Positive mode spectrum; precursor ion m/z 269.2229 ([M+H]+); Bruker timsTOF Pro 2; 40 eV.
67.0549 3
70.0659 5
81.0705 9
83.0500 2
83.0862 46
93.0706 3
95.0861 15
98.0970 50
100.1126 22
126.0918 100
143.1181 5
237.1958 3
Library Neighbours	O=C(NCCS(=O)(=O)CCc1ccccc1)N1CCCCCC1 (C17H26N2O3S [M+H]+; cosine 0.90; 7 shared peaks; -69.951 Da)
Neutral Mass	268.2151
Formula	C15H28N2O2
Groups	methoxy, urea
Smiles	COCCC1(CNC(=O)N2CCCCCC2)CCC1
